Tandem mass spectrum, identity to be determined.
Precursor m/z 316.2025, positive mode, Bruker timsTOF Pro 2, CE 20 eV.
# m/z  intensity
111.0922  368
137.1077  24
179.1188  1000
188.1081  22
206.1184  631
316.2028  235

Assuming [M+H]+, subtracting the adduct gives 316.2025 - 1.0073 = 315.1952 Da for the neutral.
Elemental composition C18H25N3O2 (+1.7 ppm, RDBE 8), picked from 18 formulas within 10 ppm.
So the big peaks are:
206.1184 C12H16NO2+, loss of C6H10N2
179.1188 C10H15N2O+, loss of C8H11NO
111.0922 C6H11N2+, loss of C12H15NO2
Structural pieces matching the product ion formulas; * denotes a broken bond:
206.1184 *C(C)CC(=O)Nc1ccc(OCC)cc1
179.1188 *C(=O)CC(C)n1nc(C)c(C)c1C
111.0922 *n1nc(C)c(C)c1C
Compound: C(C(=O)Nc1ccc(OCC)cc1)C(C)n1nc(C)c(C)c1C; Formula: C18H25N3O2
